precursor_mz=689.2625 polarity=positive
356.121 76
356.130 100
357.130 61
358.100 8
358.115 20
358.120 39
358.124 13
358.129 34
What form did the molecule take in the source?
[2M+Na]+
Write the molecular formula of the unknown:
C16H20ClN5O
Instrument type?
Bruker timsTOF Pro 2
Collision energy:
60 eV
CCS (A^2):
284.7
